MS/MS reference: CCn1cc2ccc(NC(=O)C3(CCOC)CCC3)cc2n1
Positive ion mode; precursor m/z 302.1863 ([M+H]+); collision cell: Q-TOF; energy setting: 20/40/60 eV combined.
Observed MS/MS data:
302.1871:100[C17H24N3O2+] 81.0703:20[C6H9+] 113.0972:11[C7H13O+] 113.0606:10[C6H9O2+] 79.0547:9[C6H7+] 242.1294:9[C14H16N3O+] 200.0825:8[C11H10N3O+] 141.0920:8[C8H13O2+] 214.0981:6[C12H12N3O+] 81.0339:5[C5H5O+] 274.1554:5[C15H20N3O2+] 270.1606:5[C16H20N3O+] 174.1034:4[C10H12N3+] 162.1035:3[C9H12N3+] 163.0871:3 146.0753:3
Ion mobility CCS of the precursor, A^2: 178.4
